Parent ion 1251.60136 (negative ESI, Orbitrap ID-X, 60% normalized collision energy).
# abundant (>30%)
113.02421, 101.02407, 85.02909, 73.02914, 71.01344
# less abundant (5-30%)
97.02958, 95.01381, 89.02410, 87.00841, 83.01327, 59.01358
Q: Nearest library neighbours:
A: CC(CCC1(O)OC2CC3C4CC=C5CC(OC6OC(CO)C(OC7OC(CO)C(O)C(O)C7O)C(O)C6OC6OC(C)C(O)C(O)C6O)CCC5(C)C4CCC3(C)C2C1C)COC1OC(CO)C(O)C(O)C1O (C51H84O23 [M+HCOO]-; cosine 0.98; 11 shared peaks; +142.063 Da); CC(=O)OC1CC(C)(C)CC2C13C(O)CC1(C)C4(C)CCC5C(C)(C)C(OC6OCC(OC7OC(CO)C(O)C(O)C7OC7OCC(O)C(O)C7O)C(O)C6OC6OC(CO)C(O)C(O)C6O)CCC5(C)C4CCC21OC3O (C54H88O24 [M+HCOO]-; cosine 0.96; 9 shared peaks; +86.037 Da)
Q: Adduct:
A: [M+HCOO]-
Q: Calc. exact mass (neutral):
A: 1206.6033
Q: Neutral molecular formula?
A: C58H94O26
Q: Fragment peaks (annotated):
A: 113.02421 C5H5O3-; 101.02407 C4H5O3-; 95.01381 C5H3O2-; 89.02410 C3H5O3-; 85.02909 C4H5O2-; 83.01327 C4H3O2-; 73.02914 C3H5O2-; 71.01344 C3H3O2-
Q: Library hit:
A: Hoodigoside L
Q: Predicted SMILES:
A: CC=C(C)C(=O)OC1C(C)OC(OC2C(C)OC(OC3CCC4(C)C(=CCC5C4CCC4(C)C(C(C)OC6OC(COC7OC(COC8OC(CO)C(O)C(O)C8O)C(O)C(O)C7O)C(O)C(O)C6O)CCC54O)C3)CC2OC)C(O)C1OC
Q: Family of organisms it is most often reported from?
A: Apocynaceae
